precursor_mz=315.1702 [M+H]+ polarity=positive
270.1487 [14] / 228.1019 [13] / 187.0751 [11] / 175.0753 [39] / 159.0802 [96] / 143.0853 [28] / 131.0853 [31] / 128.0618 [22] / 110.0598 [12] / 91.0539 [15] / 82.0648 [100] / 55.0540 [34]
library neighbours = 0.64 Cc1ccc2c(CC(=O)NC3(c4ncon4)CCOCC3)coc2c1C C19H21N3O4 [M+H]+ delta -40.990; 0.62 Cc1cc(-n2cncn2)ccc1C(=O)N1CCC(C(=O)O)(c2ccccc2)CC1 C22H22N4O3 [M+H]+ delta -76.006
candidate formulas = C18H22N2O3 (-0.4 ppm), C9H24FN6O3P (-0.7 ppm), C10H24ClFN6O2 (-1.3 ppm), C13H22F4N2O2 (+3.8 ppm); 17 CHNOPSFCl formulas within 5 ppm
formula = C18H22N2O3
fragments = 270.1487 C17H20NO2+; 175.0753 C11H11O2+; 159.0802 C11H11O+; 143.0853 C11H11+; 131.0853 C10H11+; 128.0618 C10H8+; 82.0648 C5H8N+; 55.0540 C4H7+
class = Phenylpropanoids and polyketides > Coumarins and derivatives
smiles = Cc1ccc2c(CN3CCC(C(N)=O)CC3)cc(=O)oc2c1C
instrument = Orbitrap ID-X
collision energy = 60% (normalized)
